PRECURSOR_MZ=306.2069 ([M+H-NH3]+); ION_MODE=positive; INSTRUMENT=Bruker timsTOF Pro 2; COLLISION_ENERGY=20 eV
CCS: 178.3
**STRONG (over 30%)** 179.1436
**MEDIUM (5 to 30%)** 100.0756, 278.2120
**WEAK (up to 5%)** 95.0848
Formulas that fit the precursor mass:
C18H30N2O3 (+1.6 ppm), C16H32F2N2S (+2.3 ppm), C13H31ClN6O (+4.3 ppm), C16H27FN6 (-6.1 ppm), C13H28F2N6O (-9.6 ppm); 16 CHNOPSFCl formulas within 10 ppm
Top-ranked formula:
C18H30N2O3
Precursor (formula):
C18H28NO3+
Which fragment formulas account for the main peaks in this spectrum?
278.2120 C17H28NO2+; 179.1436 C12H19O+; 100.0756 C5H10NO+
Canonical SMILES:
COC1CC(C(N)=O)N(C(=O)C=C2CCC(C(C)(C)C)CC2)C1
Name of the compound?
(2S,4S)-1-[2-(4-tert-butylcyclohexylidene)acetyl]-4-methoxypyrrolidine-2-carboxamide
